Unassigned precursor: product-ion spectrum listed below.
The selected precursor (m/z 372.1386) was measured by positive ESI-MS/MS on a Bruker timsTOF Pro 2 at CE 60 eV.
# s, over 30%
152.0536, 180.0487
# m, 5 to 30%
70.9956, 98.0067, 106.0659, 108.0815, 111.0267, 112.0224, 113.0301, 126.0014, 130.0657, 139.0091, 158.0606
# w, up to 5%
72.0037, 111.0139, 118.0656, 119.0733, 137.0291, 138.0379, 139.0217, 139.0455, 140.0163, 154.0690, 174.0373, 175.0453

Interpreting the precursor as [M+H]+ gives M = 372.1386 - 1.0073, i.e. 371.1313 Da.
93 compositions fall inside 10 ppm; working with C19H21N3O3S (+2.6 ppm; RDBE 11).
Diagnostic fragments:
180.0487 C9H10NOS+, loss of C10H12N2O2
158.0606 C10H8NO+, loss of C9H14N2O2S
152.0536 C8H10NS+, loss of C11H12N2O3
126.0014 C5H4NOS+, loss of C14H18N2O2
113.0301 C5H7NS+, loss of C14H15N2O3
112.0224 C5H6NS+, loss of C14H16N2O3
108.0815 C7H10N+, loss of C12H12N2O3S
Each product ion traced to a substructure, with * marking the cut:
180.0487 *C(=O)c1sc(CC2CC2)nc1C
152.0536 *c1sc(CC2CC2)nc1C
126.0014 *C(=O)c1sc(*)nc1C
113.0301 *Cc1nc(C)c(*)s1
Matched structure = 2-(cyclopropylmethyl)-4-methyl-N-{4-[(2-oxo-1,3-oxazolidin-3-yl)methyl]phenyl}-1,3-thiazole-5-carboxamide, C19H21N3O3S, Cc1nc(CC2CC2)sc1C(=O)Nc1ccc(CN2CCOC2=O)cc1
